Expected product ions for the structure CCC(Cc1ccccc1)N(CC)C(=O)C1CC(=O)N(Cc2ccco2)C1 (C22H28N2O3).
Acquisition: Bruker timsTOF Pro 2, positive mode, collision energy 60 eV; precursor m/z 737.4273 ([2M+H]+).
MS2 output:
# S [>30%]
81.034
# M [5-30%]
91.054 133.102 140.071 169.098 272.165 301.191
# W [<5%]
260.167
Ion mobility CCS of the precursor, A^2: 269.1
